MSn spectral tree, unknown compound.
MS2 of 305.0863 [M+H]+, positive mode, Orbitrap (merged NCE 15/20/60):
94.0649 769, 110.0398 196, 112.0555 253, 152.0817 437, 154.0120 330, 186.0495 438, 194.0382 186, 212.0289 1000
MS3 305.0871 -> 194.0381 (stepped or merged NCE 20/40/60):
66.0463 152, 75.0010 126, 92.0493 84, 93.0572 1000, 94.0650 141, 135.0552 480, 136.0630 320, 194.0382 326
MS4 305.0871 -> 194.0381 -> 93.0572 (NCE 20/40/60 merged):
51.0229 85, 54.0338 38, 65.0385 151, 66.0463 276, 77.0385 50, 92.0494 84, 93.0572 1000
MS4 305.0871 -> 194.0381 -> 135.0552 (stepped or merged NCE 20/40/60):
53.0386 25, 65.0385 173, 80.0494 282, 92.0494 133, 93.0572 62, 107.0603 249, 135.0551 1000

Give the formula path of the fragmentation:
C14H14FN4OS+ -(C6H6FN)-> C8H8N3OS+ -(C2HN2OS)-> C6H7N+
C14H14FN4OS+ -(C6H6FN)-> C8H8N3OS+ -(CHNS)-> C7H7N2O+
1. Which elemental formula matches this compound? C14H13FN4OS
2. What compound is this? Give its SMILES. N(NC(=S)Nc1ccc(F)cc1)C(=O)Nc1ccccc1
3. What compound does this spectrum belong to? 2-{[(4-fluorophenyl)amino]carbonothioyl}-N-phenylhydrazinecarboxamide
